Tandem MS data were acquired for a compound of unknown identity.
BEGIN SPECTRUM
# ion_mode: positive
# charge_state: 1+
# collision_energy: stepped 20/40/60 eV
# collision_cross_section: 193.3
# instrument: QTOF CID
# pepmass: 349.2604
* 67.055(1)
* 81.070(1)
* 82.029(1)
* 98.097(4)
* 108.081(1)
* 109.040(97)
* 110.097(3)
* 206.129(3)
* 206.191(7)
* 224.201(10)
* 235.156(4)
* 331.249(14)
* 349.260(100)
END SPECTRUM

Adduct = [M+H]+
Formula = C19H32N4O2
Smiles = Cn1cc(C(=O)NCC2CCN(CC(O)CC3CCCC3)CC2)cn1
Name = N-{[1-(3-cyclopentyl-2-hydroxypropyl)piperidin-4-yl]methyl}-1-methyl-1H-pyrazole-4-carboxamide
